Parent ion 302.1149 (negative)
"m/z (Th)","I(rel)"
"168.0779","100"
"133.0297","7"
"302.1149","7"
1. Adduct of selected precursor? [M-H]-
2. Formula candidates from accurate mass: C15H17N3O4 (+0.9 ppm), C9H23Cl2N5O2 (-2.3 ppm), C18H16F3N (-4.3 ppm), C12H24ClF2NOS (-4.4 ppm); 18 CHNOPSFCl formulas within 5 ppm
3. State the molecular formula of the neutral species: C15H17N3O4
4. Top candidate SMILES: O=C1NC(=O)C2(CCCN(C(=O)Cc3ccc(O)cc3)C2)N1
5. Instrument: Orbitrap ID-X
6. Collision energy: NCE 30
